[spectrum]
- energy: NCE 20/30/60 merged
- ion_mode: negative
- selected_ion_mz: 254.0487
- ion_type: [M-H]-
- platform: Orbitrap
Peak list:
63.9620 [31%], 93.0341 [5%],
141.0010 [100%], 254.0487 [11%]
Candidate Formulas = C14H10ClN3 (-1.4 ppm), C8H11F2NO6 (+2.1 ppm), C11H13NO4S (-2.2 ppm), C9H7F2N5O2 (-3.2 ppm); 8 CHNOPSFCl formulas within 5 ppm
Formula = C11H13NO4S
Class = Organic acids and derivatives / Carboxylic acids and derivatives
Smiles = O=C(O)C1CCCN1S(=O)(=O)c1ccccc1
